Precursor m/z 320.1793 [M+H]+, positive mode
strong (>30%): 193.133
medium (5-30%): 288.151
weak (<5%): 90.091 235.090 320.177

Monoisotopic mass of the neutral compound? 319.1718. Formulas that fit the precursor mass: C17H25N3OS (+0.6 ppm), C15H27FNO3P (+2.4 ppm), C14H26FN3O2S (-3.0 ppm), C12H20F3N7 (-3.8 ppm), C14H23F6N (-4.5 ppm); 10 CHNOPSFCl formulas within 5 ppm. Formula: C17H25N3OS. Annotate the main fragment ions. 193.133 C11H17N2O+. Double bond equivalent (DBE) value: 7. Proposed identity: N-cyclopentyl-4-(3-methoxyphenyl)piperazine-1-carbothioamide. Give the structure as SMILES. COc1cccc(N2CCN(C(=S)NC3CCCC3)CC2)c1. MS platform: Orbitrap ID-X. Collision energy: NCE 20.
